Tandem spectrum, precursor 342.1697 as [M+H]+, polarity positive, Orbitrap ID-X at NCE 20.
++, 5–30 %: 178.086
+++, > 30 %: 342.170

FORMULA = C20H23NO4
FRAGMENTS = 178.086 C10H12NO2+
RDBE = 10
GROUPS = phenol; methoxy; tertiary amine; benzene ring
SMILES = COc1cc2c(cc1O)CCN1Cc3c(ccc(OC)c3OC)CC21
NAME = (+)-Corypalmine
REPORTED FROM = Annona leptopetala, Guatteria friesiana, Corydalis turtschaninovii, Corydalis nobilis, among others
